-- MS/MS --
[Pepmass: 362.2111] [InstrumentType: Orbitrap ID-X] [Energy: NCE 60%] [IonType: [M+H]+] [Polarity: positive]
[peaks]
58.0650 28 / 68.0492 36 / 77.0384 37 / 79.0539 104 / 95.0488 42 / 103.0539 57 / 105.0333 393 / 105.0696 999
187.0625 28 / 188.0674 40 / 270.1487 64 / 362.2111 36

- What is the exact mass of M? 361.2042
- Elemental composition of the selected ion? C24H28NO2+
- Which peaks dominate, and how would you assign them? 270.1487 C17H20NO2+; 105.0696 C8H9+; 105.0333 C7H5O+; 103.0539 C8H7+; 95.0488 C6H7O+; 79.0539 C6H7+; 77.0384 C6H5+; 68.0492 C4H6N+
- Suggest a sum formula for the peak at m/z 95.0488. C6H7O+
- Can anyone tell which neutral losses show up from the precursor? C7H8 (toluene) to 270.1487
- Any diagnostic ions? 105.0333 = benzoyl, 77.0384 = phenyl
- So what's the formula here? C24H27NO2
- DBE: 12
- Identify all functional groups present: ester, tertiary amine, benzene ring, pyrrolidine
- Proposed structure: O=C(OC1C2CCC1C1CN(CCc3ccccc3)CC12)c1ccccc1
